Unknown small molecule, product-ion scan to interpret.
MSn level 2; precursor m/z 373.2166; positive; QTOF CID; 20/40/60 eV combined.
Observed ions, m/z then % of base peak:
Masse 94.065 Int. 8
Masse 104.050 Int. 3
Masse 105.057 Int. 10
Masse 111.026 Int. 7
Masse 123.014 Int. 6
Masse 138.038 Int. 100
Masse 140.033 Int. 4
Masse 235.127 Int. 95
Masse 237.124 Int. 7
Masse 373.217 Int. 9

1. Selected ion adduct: [M+H]+
2. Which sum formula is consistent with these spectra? C19H28N6S
3. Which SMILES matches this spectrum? CN(Cc1nccc(N)n1)C1CCCN(Cc2cnc(C3CC3)s2)CC1
4. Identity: N-[(4-aminopyrimidin-2-yl)methyl]-1-[(2-cyclopropyl-1,3-thiazol-5-yl)methyl]-N-methylazepan-4-amine
